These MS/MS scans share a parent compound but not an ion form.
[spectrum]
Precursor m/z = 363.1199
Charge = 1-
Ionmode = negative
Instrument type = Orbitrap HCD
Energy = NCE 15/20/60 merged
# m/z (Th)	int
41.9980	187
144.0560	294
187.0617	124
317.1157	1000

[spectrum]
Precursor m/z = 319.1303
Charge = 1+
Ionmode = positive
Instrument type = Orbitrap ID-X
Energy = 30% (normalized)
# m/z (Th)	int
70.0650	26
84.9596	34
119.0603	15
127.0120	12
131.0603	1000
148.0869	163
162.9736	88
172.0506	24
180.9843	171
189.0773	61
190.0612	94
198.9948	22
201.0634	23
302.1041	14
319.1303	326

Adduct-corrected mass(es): 318.1217 from 363.1199 as [M+HCOO]-; 318.1230 from 319.1303 as [M+H]+.
Formula	C17H14N6O
Fragments	from the [M+H]+ precursor, 189.0773 C9H9N4O+; 148.0869 C8H10N3+; 131.0603 C8H7N2+
Smiles	O=C(NCc1nc2ccccc2[nH]1)c1cc(-c2ccncc2)n[nH]1
